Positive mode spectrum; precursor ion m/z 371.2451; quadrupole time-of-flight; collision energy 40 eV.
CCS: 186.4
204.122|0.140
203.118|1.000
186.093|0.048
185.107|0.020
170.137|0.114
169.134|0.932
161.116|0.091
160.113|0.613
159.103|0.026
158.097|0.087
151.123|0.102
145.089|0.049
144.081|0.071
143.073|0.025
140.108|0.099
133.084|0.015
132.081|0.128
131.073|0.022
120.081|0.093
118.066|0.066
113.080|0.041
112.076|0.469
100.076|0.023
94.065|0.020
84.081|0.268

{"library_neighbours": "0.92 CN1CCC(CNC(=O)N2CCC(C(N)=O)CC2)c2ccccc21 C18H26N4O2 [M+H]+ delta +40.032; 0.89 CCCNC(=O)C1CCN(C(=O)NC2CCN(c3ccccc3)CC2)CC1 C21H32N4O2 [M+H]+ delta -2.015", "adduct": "[M+H]+", "neutral_mass": "370.2369", "candidate_formulas": "C21H30N4O2 (+2.6 ppm), C18H34ClF3N2 (+4.2 ppm), C20H34O6 (+6.2 ppm); 36 CHNOPSFCl formulas within 10 ppm", "formula": "C21H30N4O2", "precursor_ion": "C21H31N4O2+", "diagnostic_ions": "84.081 = tetrahydropyridinium (piperidine type)", "smiles": "N1(C(=O)NCC2CCN(C)c3ccccc32)CCCC(C(=O)NC2CC2)C1", "name": "N3-cyclopropyl-N1-[(1-methyl-1,2,3,4-tetrahydroquinolin-4-yl)methyl]piperidine-1,3-dicarboxamide"}
